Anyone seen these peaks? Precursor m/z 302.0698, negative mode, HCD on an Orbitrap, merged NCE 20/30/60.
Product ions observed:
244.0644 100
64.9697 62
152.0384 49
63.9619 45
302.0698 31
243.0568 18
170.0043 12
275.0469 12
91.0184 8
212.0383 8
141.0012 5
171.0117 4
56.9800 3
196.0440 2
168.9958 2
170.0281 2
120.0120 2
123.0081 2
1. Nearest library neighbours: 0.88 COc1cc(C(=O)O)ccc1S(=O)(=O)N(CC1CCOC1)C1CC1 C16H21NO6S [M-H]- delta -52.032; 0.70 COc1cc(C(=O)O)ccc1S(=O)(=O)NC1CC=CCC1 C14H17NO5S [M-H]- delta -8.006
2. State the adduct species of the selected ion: [M-H]-
3. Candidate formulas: C7H18ClN5O4S (+0.9 ppm), C13H10FN5O3 (+1.0 ppm), C10H19F2NO3S2 (-1.2 ppm), C12H17NO6S (-1.9 ppm), C10H17ClF3N3S (-4.3 ppm); 21 CHNOPSFCl formulas within 5 ppm
4. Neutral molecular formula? C12H17NO6S
5. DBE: 5
6. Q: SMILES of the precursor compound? COCCN(C)S(=O)(=O)c1ccc(C(=O)O)cc1OC
